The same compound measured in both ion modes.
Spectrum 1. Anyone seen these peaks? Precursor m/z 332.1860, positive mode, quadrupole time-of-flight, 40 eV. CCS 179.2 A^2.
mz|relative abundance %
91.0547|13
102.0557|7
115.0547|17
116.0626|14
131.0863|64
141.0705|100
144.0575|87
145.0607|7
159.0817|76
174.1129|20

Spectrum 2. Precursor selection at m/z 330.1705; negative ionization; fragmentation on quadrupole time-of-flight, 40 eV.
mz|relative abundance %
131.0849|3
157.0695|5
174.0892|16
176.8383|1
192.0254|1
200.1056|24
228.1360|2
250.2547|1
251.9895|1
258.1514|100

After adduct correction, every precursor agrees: 331.1787 from 332.1860 as [M+H]+, 331.1778 from 330.1705 as [M-H]-.
formula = C19H25NO4
fragments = from the [M-H]- precursor, 258.1514 C16H20NO2-, 131.0849 C10H11-
smiles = Cc1ccccc1C1CC1C(=O)N(CCC(=O)O)C1CCOCC1
